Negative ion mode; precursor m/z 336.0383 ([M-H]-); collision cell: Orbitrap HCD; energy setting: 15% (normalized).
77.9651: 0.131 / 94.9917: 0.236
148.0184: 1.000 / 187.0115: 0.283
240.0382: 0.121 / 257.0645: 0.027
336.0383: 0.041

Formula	C8H15N7O2S3
Class	Thiazoles
Smiles	NC(N)=Nc1nc(CSCCC(N)=NS(N)(=O)=O)cs1
Name	famotidine
